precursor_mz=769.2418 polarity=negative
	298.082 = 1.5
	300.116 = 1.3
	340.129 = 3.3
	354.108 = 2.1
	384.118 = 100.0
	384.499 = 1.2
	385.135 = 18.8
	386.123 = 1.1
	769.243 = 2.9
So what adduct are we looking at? [2M-H]-. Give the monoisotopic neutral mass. 385.1249. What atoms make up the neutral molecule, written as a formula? C17H18F3N3O4. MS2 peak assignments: 384.118 C17H17F3N3O4-. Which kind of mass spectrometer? Bruker timsTOF Pro 2. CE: stepped 20/40/60 eV. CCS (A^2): 253.7.
